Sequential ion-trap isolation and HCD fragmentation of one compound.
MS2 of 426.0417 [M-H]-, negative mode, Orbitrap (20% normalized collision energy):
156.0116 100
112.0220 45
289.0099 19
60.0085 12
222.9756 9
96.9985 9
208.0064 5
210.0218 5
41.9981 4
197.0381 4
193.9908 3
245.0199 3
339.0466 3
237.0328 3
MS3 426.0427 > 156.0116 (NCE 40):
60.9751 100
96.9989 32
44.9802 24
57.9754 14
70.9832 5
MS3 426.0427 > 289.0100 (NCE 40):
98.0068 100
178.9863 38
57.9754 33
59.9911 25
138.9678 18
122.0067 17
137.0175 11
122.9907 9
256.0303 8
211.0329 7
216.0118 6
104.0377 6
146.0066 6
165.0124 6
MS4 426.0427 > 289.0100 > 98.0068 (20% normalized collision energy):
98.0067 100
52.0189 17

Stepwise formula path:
C16H16N3O7S2- -(C10H10N2O5S)-> C6H6NO2S-
{"formula": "C16H17N3O7S2", "class": "Lactams / Beta lactams", "smiles": "COC1(NC(=O)Cc2cccs2)C(=O)N2C(C(=O)O)=C(COC(N)=O)CSC21", "name": "cefoxitin"}
